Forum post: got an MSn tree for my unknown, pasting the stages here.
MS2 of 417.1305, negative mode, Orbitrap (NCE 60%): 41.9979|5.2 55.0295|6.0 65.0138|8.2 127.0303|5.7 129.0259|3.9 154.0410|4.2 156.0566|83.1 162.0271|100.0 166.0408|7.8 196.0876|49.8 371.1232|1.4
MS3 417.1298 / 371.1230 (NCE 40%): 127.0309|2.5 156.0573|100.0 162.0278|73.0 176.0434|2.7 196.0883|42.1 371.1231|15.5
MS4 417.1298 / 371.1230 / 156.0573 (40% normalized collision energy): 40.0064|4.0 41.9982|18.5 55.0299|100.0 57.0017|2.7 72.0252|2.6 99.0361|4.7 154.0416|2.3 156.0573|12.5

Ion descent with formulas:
C16H17F4N6O3-, minus CH2O2 gives C15H15F4N6O-, minus C6H9F4N3O gives C9H6N3-
{"adduct": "[M+HCOO]-", "formula": "C15H16F4N6O", "smiles": "C1C(CN(C)c2nc(C)c(F)c(=O)[nH]2)CN1c1cc(C(F)(F)F)ncn1"}
